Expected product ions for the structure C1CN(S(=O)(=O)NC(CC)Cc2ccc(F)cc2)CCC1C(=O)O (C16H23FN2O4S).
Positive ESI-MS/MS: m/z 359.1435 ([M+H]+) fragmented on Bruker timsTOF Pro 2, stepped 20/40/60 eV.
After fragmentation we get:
109.0459:100 C7H6F+
112.0766:9 C6H10NO+
151.0931:9 C10H12F+
163.0545:8
164.0390:13 C5H10NO3S+
191.0495:14
209.0600:14
359.1447:15 C16H24FN2O4S+
CCS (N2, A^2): 172.2
